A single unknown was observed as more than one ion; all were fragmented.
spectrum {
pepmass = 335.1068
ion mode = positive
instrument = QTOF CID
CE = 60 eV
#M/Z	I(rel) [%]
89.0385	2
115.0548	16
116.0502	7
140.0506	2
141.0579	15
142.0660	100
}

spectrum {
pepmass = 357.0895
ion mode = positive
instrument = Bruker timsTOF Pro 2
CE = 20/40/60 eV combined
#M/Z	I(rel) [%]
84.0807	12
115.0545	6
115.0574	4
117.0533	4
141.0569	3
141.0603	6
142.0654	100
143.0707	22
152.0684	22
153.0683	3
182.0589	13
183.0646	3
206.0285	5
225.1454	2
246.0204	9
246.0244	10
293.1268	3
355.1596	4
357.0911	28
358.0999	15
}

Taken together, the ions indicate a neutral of 334.0995 from 335.1068 as [M+H]+; 334.1003 from 357.0895 as [M+Na]+.
Formula: C16H18N2O4S
Fragments: from the [M+H]+ precursor, 142.0660 C10H8N+
Smiles: CC1(C(=O)O)CCCN1S(=O)(=O)Cc1cccc2cccnc12
Name: 2-methyl-1-[(quinolin-8-yl)methanesulfonyl]pyrrolidine-2-carboxylic acid
